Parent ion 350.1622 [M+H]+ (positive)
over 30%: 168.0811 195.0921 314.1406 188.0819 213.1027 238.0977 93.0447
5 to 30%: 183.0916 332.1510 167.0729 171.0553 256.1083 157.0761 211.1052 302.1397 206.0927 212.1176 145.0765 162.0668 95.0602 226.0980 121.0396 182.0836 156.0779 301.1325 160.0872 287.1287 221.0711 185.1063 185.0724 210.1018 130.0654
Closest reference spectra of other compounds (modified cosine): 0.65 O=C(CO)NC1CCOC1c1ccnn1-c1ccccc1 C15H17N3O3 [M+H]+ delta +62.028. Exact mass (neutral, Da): 349.1539. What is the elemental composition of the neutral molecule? C19H19N5O2. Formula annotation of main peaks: 314.1406 C19H16N5+, 238.0977 C14H12N3O+, 213.1027 C13H13N2O+, 195.0921 C13H11N2+, 188.0819 C10H10N3O+, 183.0916 C12H11N2+, 168.0811 C12H10N+, 93.0447 C5H5N2+. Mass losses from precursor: H4O2 (two waters) to 314.1406. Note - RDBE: 13. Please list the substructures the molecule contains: amide, benzene ring, pyrazole, pyrimidine. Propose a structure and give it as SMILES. Cc1cc(C(=O)NC2CCOC2c2ccnn2-c2ccccc2)ncn1. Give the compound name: rac-6-methyl-N-[(2R,3R)-2-(1-phenyl-1H-pyrazol-5-yl)oxolan-3-yl]pyrimidine-4-carboxamide. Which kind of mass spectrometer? Bruker timsTOF Pro 2. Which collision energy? 40 eV. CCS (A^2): 182.8.
